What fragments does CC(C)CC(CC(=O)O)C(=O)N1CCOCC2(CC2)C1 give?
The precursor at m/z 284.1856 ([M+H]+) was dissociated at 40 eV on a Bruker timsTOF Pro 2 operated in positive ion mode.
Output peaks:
[
83.087; 410 = C6H11+
93.070; 345 = C7H9+
98.061; 999 = C5H8NO+
100.076; 238 = C5H10NO+
111.081; 539 = C7H11O+
128.108; 521 = C7H14NO+
154.124; 543 = C9H16NO+
182.118; 753 = C10H16NO2+
]
CCS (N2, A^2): 165.0
